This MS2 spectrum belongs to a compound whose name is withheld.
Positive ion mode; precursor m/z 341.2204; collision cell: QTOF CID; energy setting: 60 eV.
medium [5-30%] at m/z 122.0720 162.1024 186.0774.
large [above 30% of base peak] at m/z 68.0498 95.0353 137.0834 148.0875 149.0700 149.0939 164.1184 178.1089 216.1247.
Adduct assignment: [M+H]+. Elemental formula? C17H24N8. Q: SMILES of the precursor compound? CCCc1cc(NC2CCc3nc(C(C)C)nn3C2)n2ncnc2n1.
